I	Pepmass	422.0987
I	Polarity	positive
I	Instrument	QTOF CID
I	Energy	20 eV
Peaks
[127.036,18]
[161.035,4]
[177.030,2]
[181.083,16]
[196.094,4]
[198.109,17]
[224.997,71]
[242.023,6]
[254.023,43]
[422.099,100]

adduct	[M+H]+
neutral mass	421.0908
precursor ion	C19H18F2N3O4S+
fragments	254.023 C9H8N3O4S+, 224.997 C8H5N2O4S+, 127.036 C7H5F2+
formula	C19H17F2N3O4S
rdbe	12
groups	sulfonamide; benzene ring; piperidine; pyrimidine; aryl fluoride
smiles	Fc1cc(F)ccc1C1CCCCN1S(=O)(=O)c1ccc2[nH]c(=O)[nH]c(=O)c2c1
name	6-{[2-(2,4-difluorophenyl)piperidin-1-yl]sulfonyl}-1,2,3,4-tetrahydroquinazoline-2,4-dione
